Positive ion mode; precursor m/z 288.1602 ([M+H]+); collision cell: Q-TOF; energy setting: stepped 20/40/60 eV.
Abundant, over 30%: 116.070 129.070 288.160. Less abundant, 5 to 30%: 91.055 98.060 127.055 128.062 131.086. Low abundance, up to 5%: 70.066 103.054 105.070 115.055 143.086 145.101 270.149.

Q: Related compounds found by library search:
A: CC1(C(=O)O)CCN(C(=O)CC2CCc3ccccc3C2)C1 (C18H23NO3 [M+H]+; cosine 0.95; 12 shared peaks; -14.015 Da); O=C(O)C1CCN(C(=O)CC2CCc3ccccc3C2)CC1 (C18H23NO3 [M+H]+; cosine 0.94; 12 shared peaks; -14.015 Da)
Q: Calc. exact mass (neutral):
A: 287.1521
Q: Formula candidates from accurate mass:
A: C14H22FNO4 (-1.3 ppm), C17H21NO3 (+2.7 ppm), C15H23F2NS (+3.5 ppm), C7H22FN7O2S (-3.7 ppm); 17 CHNOPSFCl formulas within 10 ppm
Q: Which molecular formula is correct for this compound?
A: C17H21NO3
Q: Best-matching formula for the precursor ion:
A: C17H22NO3+
Q: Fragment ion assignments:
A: 129.070 C10H9+, 128.062 C10H8+, 116.070 C5H10NO2+
Q: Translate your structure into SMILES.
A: O=C(O)C1CCN(C(=O)CC2CCc3ccccc3C2)C1
